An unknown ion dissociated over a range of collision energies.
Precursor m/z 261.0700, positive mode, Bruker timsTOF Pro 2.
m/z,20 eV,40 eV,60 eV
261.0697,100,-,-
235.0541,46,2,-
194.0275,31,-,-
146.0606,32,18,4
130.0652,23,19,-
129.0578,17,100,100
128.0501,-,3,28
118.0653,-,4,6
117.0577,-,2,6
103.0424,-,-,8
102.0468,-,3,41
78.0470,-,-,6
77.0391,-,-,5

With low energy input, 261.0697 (C13H13N2O2S+) is the prominent product ion; with high energy input, 129.0578 (C9H7N+) is.
What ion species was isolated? [M+H]+. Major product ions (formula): 235.0541 C11H11N2O2S+, 194.0275 C9H8NO2S+, 130.0652 C9H8N+, 129.0578 C9H7N+, 128.0501 C9H6N+. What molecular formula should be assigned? C13H12N2O2S. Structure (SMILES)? C#CCN(C)S(=O)(=O)c1cccc2cnccc12.
